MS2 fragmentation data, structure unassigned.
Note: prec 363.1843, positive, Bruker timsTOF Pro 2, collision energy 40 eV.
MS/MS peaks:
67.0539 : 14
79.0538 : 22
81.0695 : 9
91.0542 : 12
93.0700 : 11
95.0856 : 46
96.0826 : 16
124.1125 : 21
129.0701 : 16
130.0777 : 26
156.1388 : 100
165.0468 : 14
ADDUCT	[M+H]+
NEUTRAL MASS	362.1761
PRECURSOR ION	C20H28ClN2O2+
FRAGMENTS	156.1388 C9H18NO+, 130.0777 C10H10+, 95.0856 C7H11+
DIAGNOSTIC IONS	91.0542 = benzyl/tropylium
FORMULA	C20H27ClN2O2
RDBE	8
GROUPS	methoxy, urea, benzene ring, aryl chloride
SMILES	COCC1(C2CCC2)CN(C(=O)NC2CC(c3cccc(Cl)c3)C2)C1
NAME	3-cyclobutyl-3-(methoxymethyl)-N-[(1r,3r)-3-(3-chlorophenyl)cyclobutyl]azetidine-1-carboxamide
